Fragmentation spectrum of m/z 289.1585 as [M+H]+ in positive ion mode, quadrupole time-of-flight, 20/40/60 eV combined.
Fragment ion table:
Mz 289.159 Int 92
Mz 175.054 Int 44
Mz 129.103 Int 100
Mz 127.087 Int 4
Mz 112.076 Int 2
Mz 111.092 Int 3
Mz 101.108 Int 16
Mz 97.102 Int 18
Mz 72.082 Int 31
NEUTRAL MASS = 288.1508
PRECURSOR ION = C13H25N2O3S+
FRAGMENTS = 175.054 C6H11N2O2S+; 129.103 C6H13N2O+; 72.082 C4H10N+
DIAGNOSTIC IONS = 72.082 = valine immonium
FORMULA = C13H24N2O3S
GROUPS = lactam; sulfonamide
SMILES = CC1(C)CNC(=O)C1NS(=O)(=O)CC1CCCCC1
